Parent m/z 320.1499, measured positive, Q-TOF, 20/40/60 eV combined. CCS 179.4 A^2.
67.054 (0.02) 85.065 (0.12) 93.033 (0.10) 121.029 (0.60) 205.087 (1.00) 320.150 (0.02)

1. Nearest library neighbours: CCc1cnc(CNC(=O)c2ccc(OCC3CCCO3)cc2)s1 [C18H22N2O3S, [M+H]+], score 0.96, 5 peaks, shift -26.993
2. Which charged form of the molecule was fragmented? [M+H]+
3. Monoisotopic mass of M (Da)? 319.1420
4. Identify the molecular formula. C17H21NO5
5. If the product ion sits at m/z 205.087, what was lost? C5H9NO2
6. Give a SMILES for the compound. O=C(O)C1CCCN1C(=O)c1ccc(OCC2CCCO2)cc1
